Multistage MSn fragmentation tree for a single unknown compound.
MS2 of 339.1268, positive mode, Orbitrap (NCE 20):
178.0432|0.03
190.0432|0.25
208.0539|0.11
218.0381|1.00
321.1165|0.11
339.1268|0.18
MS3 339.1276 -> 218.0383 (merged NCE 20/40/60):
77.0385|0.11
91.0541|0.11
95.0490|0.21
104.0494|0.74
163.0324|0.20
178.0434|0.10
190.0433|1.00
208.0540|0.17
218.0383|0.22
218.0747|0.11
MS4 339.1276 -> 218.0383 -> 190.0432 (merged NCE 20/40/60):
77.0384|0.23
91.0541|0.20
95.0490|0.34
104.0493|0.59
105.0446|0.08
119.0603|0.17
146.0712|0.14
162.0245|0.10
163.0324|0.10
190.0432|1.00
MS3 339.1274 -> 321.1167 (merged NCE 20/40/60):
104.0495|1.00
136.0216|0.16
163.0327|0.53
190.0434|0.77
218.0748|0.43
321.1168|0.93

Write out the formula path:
C18H19N4OS+ -(C8H11N)-> C10H8N3OS+ -(CO)-> C9H8N3S+
C18H19N4OS+ -(H2O)-> C18H17N4S+
1. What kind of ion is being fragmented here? [M+H]+
2. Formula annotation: C18H18N4OS
3. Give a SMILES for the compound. Cc1ccc(NC(=O)CSc2ncn(-c3ccccc3)n2)c(C)c1
4. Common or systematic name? N-(2,4-dimethylphenyl)-2-[(1-phenyl-1H-1,2,4-triazol-3-yl)sulfanyl]acetamide
